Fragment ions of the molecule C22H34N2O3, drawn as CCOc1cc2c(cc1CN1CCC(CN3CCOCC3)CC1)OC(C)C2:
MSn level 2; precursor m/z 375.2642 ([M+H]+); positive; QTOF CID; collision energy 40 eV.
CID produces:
peak_mz;norm. int.;label
91.055;6;C7H7+
105.070;3;C8H9+
107.086;2;C8H11+
117.071;2;C9H9+
119.050;6;C8H7O+
119.086;5;C9H11+
121.065;8;C8H9O+
135.081;6;C9H11O+
135.118;3;C10H15+
137.061;2;C8H9O2+
145.102;6;C11H13+
147.081;51;C10H11O+
149.060;9;C9H9O2+
149.097;6;C10H13O+
163.076;23;C10H11O2+
163.113;24;C11H15O+
173.097;3;C12H13O+
191.107;100;C12H15O2+
